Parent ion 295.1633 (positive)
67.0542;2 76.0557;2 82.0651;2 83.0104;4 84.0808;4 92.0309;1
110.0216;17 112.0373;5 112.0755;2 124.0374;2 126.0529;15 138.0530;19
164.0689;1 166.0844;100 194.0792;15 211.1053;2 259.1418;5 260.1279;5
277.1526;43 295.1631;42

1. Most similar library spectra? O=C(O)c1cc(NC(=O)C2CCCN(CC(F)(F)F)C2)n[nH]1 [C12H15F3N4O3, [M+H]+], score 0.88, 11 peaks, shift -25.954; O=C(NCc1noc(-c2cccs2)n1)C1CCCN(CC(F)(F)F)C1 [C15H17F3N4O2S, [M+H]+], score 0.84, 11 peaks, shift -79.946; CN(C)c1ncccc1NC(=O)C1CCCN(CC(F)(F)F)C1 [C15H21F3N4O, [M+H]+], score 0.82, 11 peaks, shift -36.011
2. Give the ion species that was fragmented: [M+H]+
3. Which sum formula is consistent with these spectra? C13H21F3N2O2
4. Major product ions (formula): 277.1526 C13H20F3N2O+, 166.0844 C7H11F3N+, 138.0530 C5H7F3N+
5. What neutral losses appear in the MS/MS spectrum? H2O (water) to 277.1526
6. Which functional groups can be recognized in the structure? amide, alcohol, tertiary amine, piperidine, trifluoromethyl
7. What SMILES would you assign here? CC1(O)CC(NC(=O)C2CCCN(CC(F)(F)F)C2)C1
8. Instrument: Bruker timsTOF Pro 2
9. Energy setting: 20/40/60 eV combined
10. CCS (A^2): 165.3
